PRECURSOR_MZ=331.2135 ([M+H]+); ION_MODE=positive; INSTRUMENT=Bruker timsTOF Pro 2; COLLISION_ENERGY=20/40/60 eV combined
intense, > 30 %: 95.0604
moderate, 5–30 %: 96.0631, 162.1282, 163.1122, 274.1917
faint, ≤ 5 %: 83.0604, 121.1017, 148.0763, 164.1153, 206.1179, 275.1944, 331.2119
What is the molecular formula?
C18H26N4O2
Structure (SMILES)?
n1(C)cc(CN(C)C(=O)NC2CC(C)(C)Cc3oc(C)cc32)cn1
What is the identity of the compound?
3-methyl-3-[(1-methyl-1H-pyrazol-4-yl)methyl]-1-(2,6,6-trimethyl-4,5,6,7-tetrahydro-1-benzofuran-4-yl)urea
